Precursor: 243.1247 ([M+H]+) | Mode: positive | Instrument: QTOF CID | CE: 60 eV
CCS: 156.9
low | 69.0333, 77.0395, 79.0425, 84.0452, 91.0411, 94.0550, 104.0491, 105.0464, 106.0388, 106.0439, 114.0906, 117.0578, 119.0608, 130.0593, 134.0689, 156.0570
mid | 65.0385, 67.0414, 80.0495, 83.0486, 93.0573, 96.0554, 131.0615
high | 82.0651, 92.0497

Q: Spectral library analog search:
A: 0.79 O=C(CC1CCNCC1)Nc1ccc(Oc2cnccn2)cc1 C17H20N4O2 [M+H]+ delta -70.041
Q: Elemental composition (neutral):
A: C13H14N4O
Q: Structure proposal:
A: O=C(Nc1ccn(Cc2ccncc2)n1)C1CC1
